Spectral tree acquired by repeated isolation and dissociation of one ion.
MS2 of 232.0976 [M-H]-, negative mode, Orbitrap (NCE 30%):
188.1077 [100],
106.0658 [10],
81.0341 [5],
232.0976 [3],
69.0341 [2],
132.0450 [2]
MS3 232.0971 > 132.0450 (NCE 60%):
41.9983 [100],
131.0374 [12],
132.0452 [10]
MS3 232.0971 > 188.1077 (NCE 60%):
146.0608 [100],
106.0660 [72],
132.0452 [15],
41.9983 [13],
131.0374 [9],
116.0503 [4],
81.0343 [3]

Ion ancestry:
C13H14NO3- -(C5H8O2)-> C8H6NO-
C13H14NO3- -(CO2)-> C12H14NO-
Based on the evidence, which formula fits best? C13H15NO3
Suggested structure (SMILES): Cc1ccccc1N1CC(C(=O)O)CCC1=O
Annotated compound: 1-(2-methylphenyl)-6-oxopiperidine-3-carboxylic acid
